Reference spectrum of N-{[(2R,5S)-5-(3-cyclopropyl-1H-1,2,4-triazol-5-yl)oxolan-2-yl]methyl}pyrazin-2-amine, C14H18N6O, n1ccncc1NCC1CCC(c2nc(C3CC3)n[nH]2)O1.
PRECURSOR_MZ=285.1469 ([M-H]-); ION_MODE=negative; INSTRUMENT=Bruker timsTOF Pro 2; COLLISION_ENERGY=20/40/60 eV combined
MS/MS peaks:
strong (>30%): 285.147 148.088
medium (5-30%): 267.136 136.051 94.040
weak (<5%): 147.080 146.072 134.072 122.072 120.056 108.056
CCS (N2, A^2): 180.6
